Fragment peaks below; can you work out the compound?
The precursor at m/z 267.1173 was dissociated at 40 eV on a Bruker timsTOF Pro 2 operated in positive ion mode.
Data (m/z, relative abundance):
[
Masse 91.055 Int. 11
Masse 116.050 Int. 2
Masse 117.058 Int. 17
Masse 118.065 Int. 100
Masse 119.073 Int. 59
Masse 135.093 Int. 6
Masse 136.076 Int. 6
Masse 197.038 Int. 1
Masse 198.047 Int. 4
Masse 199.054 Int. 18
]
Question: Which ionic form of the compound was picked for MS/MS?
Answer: [M+H]+
Question: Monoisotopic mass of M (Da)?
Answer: 266.1089
Question: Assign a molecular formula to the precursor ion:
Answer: C13H19N2O2S+
Question: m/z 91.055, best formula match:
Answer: C7H7+
Question: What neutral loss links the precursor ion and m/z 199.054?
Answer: C5H8
Question: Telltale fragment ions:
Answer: 91.055 = benzyl/tropylium
Question: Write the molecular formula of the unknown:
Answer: C13H18N2O2S
Question: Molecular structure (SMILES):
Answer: NS(=O)(=O)c1ccc2c(c1)N(CC1CCC1)CC2
